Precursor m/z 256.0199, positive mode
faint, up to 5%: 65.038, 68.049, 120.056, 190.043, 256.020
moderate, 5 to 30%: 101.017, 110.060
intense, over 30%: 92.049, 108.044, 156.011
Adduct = [M+H]+
Candidate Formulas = C8H5N3O7 (-0.5 ppm), C8H11ClFNO3S (-2.3 ppm), C6H5ClF3N5O (-3.3 ppm), C9H9N3O2S2 (-3.9 ppm), C9H6FN3O3S (+4.8 ppm); 16 CHNOPSFCl formulas within 5 ppm
Formula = C9H9N3O2S2
Class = Benzene and substituted derivatives / Benzenesulfonamides
Smiles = O=S(=O)(Nc1nccs1)c1ccc(N)cc1
Name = sulfathiazole
Instrument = Orbitrap ID-X
Collision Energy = NCE 30%
